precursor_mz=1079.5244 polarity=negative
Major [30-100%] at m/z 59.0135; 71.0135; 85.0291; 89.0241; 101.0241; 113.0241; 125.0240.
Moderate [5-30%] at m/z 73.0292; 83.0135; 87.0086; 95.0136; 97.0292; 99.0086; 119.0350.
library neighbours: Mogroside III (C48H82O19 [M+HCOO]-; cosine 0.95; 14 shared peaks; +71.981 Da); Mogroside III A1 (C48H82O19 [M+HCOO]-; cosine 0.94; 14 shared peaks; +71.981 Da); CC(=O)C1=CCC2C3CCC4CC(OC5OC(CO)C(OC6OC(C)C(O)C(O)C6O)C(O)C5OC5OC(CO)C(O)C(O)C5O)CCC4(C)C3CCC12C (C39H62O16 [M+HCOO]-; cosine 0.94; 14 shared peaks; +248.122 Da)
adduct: [M+HCOO]-
formula: C50H82O22
fragments: 125.0240 C6H5O3-; 101.0241 C4H5O3-; 71.0135 C3H3O2-
diagnostic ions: 113.0241 = hexuronic-acid or hexose ring fragment; 59.0135 = acetate or sugar cross-ring ion
class: Steroids and steroid derivatives / Steroidal glycosides
np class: Terpenoids; Steroids; Spirostane steroids
smiles: C1(O)COC(OCC2OC(OC3C(CO)OC(OC4CCC5(C)C(CCC6C5CCC5(C)C6CC6OC7(CCC(C)CO7)C(C)C65)C4)C(O)C3O)C(O)C(O)C2OC2OC(CO)C(O)C(O)C2O)C(O)C1O
reported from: Asparagus filicinus
instrument: Orbitrap ID-X
collision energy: NCE 15/20/60 merged
